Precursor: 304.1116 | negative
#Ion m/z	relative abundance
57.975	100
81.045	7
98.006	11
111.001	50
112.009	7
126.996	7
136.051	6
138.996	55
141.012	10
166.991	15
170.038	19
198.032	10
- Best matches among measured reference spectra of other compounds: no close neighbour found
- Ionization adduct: [M-H]-
- Monoisotopic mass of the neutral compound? 305.1198
- what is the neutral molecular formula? C15H19N3O2S
- Fragment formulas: 170.038 C6H8N3OS-, 138.996 C5H3N2OS-, 111.001 C4H3N2S-
- What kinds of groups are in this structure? amide, alcohol, thioether, benzene ring, imidazole
- Suggested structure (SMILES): CNC(=O)Cn1c(CO)cnc1SCc1ccccc1C
- Instrument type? Orbitrap ID-X
- Which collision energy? 60% (normalized)
